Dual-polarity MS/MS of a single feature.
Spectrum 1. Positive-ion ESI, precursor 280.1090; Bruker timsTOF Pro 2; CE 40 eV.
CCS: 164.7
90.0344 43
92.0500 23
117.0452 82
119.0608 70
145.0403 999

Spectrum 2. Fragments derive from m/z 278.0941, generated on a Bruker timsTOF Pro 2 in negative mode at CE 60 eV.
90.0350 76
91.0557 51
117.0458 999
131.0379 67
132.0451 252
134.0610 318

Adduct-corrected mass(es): 279.1017 from 280.1090 as [M+H]+; 279.1014 from 278.0941 as [M-H]-.
{"formula": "C16H13N3O2", "fragments": "from the [M-H]- precursor, 134.0610 C8H8NO-; 132.0451 C8H6NO-; 131.0379 C8H5NO-; 117.0458 C7H5N2-; 90.0350 C6H4N-", "smiles": "O=C(Nc1cccc2c1CCO2)c1cnn2ccccc12", "name": "N-(2,3-dihydro-1-benzofuran-4-yl)pyrazolo[1,5-a]pyridine-3-carboxamide"}
